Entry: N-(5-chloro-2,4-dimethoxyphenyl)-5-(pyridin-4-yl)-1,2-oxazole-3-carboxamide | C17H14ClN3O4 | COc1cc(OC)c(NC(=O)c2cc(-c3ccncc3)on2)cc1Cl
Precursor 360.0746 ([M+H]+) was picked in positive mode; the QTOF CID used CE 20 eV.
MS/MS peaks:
# m/z, Rel. Int. (%), assignment
360.0750, 92, C17H15ClN3O4+
345.0523, 11, C16H12ClN3O4+
329.0573, 61, C16H12ClN3O3+
324.0988, 18, C17H14N3O4+
301.0623, 27, 
297.1103, 6, C16H15N3O3+
296.1037, 13, C16H14N3O3+
147.0563, 100, 
Ion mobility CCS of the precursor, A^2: 200.1
